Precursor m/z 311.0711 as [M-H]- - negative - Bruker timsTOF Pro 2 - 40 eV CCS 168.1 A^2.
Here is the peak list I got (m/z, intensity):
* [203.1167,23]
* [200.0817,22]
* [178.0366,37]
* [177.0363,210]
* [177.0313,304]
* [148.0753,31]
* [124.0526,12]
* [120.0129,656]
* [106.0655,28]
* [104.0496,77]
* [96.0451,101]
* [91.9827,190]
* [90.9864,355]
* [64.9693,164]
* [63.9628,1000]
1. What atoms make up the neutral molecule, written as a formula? C13H16N2O5S
2. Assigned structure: O=C(CN1CCCS1(=O)=O)NCc1ccc(C(=O)O)cc1
